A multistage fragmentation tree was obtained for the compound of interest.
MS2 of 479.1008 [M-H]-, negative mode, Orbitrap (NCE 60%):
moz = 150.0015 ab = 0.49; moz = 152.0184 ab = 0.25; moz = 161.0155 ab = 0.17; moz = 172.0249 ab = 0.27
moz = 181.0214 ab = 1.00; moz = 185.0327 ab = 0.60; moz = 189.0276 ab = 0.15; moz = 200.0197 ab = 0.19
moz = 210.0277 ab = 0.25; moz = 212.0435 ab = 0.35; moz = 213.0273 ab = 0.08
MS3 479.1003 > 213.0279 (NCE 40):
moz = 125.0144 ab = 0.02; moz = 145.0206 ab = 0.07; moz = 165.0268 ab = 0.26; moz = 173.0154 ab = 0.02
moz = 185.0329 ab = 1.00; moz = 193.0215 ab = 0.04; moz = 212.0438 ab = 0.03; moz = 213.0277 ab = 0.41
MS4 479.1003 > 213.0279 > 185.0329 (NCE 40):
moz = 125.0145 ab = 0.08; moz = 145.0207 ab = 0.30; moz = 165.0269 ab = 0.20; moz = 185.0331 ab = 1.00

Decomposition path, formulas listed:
C21H18F3N4O4S- -(C12H14N2O3S)-> C9H4F3N2O- -(CO)-> C8H4F3N2-
Suggest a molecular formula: C21H19F3N4O4S
Inferred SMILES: Cc1cc(CSc2ccccc2C(=O)NCCNc2ccc(C(F)(F)F)cc2[N+](=O)[O-])on1
